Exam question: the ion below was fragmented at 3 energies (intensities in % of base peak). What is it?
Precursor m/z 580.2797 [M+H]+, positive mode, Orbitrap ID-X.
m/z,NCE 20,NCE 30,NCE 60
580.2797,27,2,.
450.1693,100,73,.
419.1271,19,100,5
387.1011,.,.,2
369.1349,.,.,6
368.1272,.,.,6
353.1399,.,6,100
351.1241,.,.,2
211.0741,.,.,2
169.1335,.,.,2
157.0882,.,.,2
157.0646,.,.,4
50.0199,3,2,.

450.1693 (C24H25ClN5O2+) dominates at low energy and 353.1399 (C22H17N4O+) at high energy.
FORMULA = C30H38ClN7O3
SMILES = CNC(=O)c1ccccc1Nc1nc(Nc2ccc3c(c2OC)CCCC(N2CCN(CCO)CC2)C3)ncc1Cl
